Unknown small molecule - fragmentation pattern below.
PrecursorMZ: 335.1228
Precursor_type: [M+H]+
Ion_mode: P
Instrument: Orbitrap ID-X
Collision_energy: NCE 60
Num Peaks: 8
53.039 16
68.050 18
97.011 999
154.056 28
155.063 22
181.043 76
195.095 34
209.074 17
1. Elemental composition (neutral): C17H19FN2O2S
2. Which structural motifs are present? amide; tertiary amine; benzene ring; pyrrolidine; thiophene; aryl fluoride
3. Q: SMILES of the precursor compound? O=C(COc1ccc(F)cc1)NC1CCN(Cc2ccsc2)C1
